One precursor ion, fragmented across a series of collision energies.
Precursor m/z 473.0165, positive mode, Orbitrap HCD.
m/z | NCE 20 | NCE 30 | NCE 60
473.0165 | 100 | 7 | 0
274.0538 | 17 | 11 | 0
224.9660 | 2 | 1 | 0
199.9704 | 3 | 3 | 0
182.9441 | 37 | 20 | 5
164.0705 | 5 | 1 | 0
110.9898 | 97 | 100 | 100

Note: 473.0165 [C21H18BrN2O4S+] is the top peak at low CE, replaced by 110.9898 [C5H3OS+] once the energy is high.
Question: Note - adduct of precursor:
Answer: [M+H]+
Question: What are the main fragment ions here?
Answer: 274.0538 C14H12NO3S+, 182.9441 C7H4BrO+, 110.9898 C5H3OS+
Question: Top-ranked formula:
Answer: C21H17BrN2O4S
Question: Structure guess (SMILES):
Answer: CCOc1cc(C=NNC(=O)c2ccc(Br)cc2)ccc1OC(=O)c1cccs1
